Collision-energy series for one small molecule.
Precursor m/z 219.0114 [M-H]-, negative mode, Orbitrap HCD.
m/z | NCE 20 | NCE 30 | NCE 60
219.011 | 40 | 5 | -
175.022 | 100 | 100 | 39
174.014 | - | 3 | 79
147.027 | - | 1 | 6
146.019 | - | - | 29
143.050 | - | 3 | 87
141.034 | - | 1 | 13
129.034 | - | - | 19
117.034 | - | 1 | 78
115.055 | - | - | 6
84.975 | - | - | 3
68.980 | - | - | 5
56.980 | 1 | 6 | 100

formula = C11H8O3S
smiles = O=C(O)c1ccc(-c2ccc(O)cc2)s1
